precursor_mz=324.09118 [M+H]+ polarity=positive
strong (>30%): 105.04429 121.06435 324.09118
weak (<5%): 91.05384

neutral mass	323.0841
candidate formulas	C16H13N5OS (-0.5 ppm), C12H19Cl2F4N (+2.6 ppm), C10H16Cl2FN7 (+3.3 ppm); 32 CHNOPSFCl formulas within 5 ppm
formula	C16H13N5OS
diagnostic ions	121.06435 = methoxybenzyl; 91.05384 = benzyl/tropylium
smiles	COc1ccc(Cc2nn3c(-c4cccnc4)nnc3s2)cc1
name	6-(4-methoxybenzyl)-3-(pyridin-3-yl)[1,2,4]triazolo[3,4-b][1,3,4]thiadiazole
instrument	Orbitrap ID-X
collision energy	merged NCE 15/20/45/60
